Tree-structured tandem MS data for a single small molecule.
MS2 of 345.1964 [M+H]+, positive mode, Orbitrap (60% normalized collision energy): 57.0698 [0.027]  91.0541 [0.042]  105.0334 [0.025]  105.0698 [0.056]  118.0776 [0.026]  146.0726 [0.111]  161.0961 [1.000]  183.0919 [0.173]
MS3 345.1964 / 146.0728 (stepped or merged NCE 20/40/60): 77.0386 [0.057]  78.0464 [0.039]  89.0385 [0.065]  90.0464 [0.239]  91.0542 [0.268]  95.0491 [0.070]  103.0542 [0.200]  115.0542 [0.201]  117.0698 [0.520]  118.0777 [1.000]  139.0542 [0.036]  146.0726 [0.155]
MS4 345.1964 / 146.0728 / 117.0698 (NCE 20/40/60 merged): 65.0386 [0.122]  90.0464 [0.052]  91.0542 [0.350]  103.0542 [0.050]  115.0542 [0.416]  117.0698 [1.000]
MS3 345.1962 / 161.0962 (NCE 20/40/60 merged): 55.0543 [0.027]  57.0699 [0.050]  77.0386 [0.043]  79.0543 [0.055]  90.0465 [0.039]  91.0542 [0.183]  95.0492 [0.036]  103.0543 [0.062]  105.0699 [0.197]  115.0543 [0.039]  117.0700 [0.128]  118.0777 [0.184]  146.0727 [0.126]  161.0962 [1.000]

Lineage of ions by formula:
C23H25N2O+, minus C13H15N2 gives C10H10O+, minus CHO gives C9H9+
C23H25N2O+, minus C12H12N2 gives C11H13O+
What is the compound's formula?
C23H24N2O
Give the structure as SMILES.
CC(C)(C)c1ccc(C(=O)Nc2ccc(Nc3ccccc3)cc2)cc1
